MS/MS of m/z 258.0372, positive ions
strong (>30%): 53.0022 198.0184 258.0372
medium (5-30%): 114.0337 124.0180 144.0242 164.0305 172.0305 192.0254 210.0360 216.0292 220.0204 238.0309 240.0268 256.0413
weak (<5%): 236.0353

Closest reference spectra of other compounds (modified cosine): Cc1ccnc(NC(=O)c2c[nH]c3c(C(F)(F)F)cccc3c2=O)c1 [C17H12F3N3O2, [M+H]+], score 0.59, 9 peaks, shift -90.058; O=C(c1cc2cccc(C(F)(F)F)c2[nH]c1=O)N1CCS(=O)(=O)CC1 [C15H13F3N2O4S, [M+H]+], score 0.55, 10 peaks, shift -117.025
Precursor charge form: [M+H]+
Neutral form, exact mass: 257.0300
Determine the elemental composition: C11H6F3NO3
Report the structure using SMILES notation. O=C(O)c1c[nH]c2c(C(F)(F)F)cccc2c1=O
MS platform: Orbitrap ID-X, MSn scans merged into one pseudo-MS2
CE: merged NCE 20/40/45/60
